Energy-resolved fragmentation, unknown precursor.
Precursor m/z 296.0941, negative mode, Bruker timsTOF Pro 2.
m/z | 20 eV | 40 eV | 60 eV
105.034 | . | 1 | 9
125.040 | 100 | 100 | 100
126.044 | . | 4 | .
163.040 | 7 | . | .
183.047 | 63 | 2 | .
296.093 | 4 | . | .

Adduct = [M-H]-
Fragments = 125.040 C7H6FO-
Formula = C14H16FNO5
Smiles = c1cc(F)c(OCC(=O)N2CCOCC2C(=O)O)cc1C
